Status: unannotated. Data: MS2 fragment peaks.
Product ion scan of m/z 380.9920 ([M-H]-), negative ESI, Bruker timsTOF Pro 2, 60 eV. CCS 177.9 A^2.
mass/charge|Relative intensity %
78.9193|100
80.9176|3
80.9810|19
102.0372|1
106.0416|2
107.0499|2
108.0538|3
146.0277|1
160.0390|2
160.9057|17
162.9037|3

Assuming [M-H]-, subtracting the adduct gives 380.9920 + 1.0073 = 381.9993 Da for the neutral.
The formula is C15H15BrN2O3S (+1.6 ppm, RDBE 9).
The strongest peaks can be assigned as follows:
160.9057 C4H2BrS-, loss of C11H12N2O3
80.9810 C4HS-, loss of C11H13BrN2O3
78.9193 Br-, loss of C15H14N2O3S; bromide
Candidate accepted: COc1cccc(CNC(=O)CNC(=O)c2ccc(Br)s2)c1, C15H15BrN2O3S.
